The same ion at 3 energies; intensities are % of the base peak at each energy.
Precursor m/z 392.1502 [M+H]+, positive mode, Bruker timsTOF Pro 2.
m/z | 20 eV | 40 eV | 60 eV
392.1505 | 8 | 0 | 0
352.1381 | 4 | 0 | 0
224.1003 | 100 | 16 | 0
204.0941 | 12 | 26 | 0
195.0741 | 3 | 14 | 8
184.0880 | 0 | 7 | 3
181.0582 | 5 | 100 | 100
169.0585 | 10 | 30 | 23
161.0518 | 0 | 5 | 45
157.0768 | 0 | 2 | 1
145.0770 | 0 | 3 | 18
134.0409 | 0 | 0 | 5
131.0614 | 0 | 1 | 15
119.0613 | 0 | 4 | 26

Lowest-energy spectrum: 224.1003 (C11H12F2N3+) on top. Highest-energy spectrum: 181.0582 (C9H7F2N2+) on top.
1. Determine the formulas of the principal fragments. 224.1003 C11H12F2N3+; 204.0941 C11H11FN3+; 195.0741 C10H9F2N2+; 181.0582 C9H7F2N2+; 169.0585 C8H7F2N2+; 161.0518 C9H6FN2+; 145.0770 C9H9N2+; 131.0614 C8H7N2+
2. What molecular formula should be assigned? C19H17F4N5
3. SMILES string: CC(NCc1nc2ccccc2n1C(F)F)c1nc2ccccc2n1C(F)F
